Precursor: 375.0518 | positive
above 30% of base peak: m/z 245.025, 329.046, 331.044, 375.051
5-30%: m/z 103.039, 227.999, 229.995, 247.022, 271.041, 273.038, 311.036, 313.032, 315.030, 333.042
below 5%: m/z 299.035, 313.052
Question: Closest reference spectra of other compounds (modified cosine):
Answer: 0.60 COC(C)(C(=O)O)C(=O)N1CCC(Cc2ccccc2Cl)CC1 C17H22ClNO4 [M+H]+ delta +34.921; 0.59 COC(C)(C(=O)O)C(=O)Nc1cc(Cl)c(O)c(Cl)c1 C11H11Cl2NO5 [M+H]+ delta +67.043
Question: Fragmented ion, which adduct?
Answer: [M+H]+
Question: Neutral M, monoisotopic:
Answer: 374.0436
Question: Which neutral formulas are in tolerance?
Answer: C21H14Cl2F2 (+1.2 ppm), C10H18N2O9S2 (-2.3 ppm), C15H16Cl2N2O5 (+2.4 ppm), C16H8F2N4O5 (-4.7 ppm); 180 CHNOPSFCl formulas within 10 ppm
Question: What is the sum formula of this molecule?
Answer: C15H16Cl2N2O5
Question: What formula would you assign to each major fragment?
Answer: 329.046 C14H15Cl2N2O3+; 271.041 C12H13Cl2N2O+; 245.025 C10H11Cl2N2O+
Question: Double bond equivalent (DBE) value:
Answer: 8
Question: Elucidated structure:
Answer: COC(C)(C(=O)O)C(=O)NC1CCN(c2ccc(Cl)c(Cl)c2)C1=O
Question: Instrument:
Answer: Bruker timsTOF Pro 2
Question: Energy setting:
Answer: 20 eV
Question: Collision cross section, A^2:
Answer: 188.2
